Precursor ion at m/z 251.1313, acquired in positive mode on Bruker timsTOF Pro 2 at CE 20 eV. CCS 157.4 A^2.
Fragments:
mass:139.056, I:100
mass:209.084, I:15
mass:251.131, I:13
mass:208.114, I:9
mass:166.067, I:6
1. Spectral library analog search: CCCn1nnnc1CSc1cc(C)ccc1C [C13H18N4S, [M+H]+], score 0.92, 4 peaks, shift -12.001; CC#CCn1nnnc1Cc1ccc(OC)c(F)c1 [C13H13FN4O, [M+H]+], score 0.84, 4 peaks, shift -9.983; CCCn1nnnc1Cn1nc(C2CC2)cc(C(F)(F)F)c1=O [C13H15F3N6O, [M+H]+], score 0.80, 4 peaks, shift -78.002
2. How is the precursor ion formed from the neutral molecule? [M+H]+
3. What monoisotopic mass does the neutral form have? 250.1230
4. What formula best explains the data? C12H15FN4O
5. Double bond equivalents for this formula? 7
6. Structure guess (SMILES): c1(Cc2ccc(OC)c(F)c2)nnnn1CCC
